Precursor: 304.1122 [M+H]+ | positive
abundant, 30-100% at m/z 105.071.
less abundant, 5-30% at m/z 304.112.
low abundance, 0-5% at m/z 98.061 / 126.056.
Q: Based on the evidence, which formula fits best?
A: C15H17N3O2S
Q: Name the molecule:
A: 1-[(5-{[(3-methylphenyl)methyl]sulfanyl}-1,3,4-oxadiazol-2-yl)methyl]pyrrolidin-2-one
Q: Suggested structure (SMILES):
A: Cc1cccc(CSc2nnc(CN3CCCC3=O)o2)c1
Q: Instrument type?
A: Bruker timsTOF Pro 2
Q: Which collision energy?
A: 20 eV
Q: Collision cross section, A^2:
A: 174.1
